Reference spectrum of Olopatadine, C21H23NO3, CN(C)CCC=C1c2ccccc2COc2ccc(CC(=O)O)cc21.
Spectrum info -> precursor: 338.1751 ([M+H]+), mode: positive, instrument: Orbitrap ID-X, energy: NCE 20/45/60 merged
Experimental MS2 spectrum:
338.175: 1000
165.055: 375
247.112: 279
58.065: 197
84.081: 196
117.070: 107
232.089: 106
123.044: 104
91.054: 101
141.070: 96
137.060: 81
229.101: 78
115.054: 76
179.086: 64
221.096: 54
293.118: 52
70.065: 51
204.093: 50
129.070: 47
219.117: 41
